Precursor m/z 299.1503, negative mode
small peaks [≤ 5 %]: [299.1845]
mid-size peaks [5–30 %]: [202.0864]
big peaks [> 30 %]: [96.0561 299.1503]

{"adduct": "[M-H]-", "formula": "C16H20N4O2", "fragments": "202.0864 C12H12NO2-; 96.0561 C4H6N3-", "groups": "amide, ketone, benzene ring", "smiles": "CC(=O)c1cccc(NC(=O)CC(C)n2nc(C)nc2C)c1", "instrument": "Orbitrap ID-X", "collision_energy": "NCE 20"}
